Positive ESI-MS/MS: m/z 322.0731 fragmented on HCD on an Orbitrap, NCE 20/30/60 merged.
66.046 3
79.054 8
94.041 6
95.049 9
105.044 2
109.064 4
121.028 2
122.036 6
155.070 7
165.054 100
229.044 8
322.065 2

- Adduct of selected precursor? [M+H]+
- Neutral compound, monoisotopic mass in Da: 321.0671
- Proposed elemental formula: C15H15NO5S
- Structural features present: ester, amide, methoxy, benzene ring, thiophene
- Any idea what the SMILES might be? COC(=O)c1sccc1NC(=O)c1ccc(OC)c(OC)c1
